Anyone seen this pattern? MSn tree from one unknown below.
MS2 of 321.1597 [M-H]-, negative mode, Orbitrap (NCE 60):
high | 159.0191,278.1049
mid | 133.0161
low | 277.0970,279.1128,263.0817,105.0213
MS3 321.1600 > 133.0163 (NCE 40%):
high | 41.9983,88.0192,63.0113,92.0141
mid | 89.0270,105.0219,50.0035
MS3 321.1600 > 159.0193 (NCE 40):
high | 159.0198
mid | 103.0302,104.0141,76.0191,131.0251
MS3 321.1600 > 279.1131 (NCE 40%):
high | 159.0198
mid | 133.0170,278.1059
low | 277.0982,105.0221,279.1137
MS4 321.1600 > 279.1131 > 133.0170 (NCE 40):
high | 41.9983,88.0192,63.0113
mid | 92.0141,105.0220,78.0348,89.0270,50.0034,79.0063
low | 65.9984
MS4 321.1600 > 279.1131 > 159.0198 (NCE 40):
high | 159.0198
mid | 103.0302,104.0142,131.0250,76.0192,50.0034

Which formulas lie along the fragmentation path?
C20H21N2O2- -(C12H18)-> C8H3N2O2-
C20H21N2O2- -(C3H6)-> C17H15N2O2- -(C9H12)-> C8H3N2O2-
{"formula": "C20H22N2O2", "smiles": "c12ccc(O)cc1c(-c1ccc(C(C)C)cc1)nc(=O)n2C(C)C"}
